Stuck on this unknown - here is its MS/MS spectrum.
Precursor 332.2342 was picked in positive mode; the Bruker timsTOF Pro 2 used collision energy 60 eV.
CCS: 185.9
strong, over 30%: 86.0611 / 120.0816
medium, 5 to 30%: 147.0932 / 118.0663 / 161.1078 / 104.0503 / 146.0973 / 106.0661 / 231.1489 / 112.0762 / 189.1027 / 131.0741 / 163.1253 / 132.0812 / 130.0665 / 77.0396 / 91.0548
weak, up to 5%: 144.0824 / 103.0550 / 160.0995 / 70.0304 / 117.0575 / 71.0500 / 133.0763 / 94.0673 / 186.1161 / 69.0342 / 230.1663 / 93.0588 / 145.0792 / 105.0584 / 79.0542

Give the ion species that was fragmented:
[M+H]+
Write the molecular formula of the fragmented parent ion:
C19H30N3O2+
Single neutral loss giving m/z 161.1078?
C9H17NO2
Elemental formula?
C19H29N3O2
2D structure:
N1(c2ccccc2)CCN(C(=O)CCCNC(=O)C(C)(C)C)CC1
